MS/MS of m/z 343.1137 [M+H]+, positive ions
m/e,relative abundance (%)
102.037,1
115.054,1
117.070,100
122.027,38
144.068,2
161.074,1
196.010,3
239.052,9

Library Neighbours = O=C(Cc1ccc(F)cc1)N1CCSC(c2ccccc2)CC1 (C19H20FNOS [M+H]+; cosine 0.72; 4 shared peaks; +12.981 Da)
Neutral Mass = 342.1072
Formula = C15H22N2O3S2
Fragments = 239.052 C7H15N2O3S2+; 122.027 C3H8NO2S+; 117.070 C9H9+
Groups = amide, sulfonamide, thioether, benzene ring
Smiles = CN(CC(=O)N1CCSC(c2ccccc2)CC1)S(C)(=O)=O
Instrument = Orbitrap ID-X
Collision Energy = NCE 30
